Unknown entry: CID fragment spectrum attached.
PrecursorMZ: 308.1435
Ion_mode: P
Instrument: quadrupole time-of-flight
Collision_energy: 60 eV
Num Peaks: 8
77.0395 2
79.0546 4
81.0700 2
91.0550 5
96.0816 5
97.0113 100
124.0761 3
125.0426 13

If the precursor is [M+H]+, then M = 308.1435 - 1.0073 = 307.1362 Da.
Taking C15H21N3O2S from the 31 candidates at 10 ppm (+2.5 ppm error, RDBE 7).
Explained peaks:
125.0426 C7H9S+, loss of C8H13N3O2
97.0113 C5H5S+, loss of C10H17N3O2
96.0816 C6H10N+, loss of C9H12N2O2S
79.0546 C6H7+, loss of C9H15N3O2S
Fragment-to-structure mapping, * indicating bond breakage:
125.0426 *C(CC)c1cccs1
97.0113 *C(*)c1cccs1
Annotation: N(C(=O)NC(CC)c1cccs1)C1CC(=O)N(C2CC2)C1, C15H21N3O2S
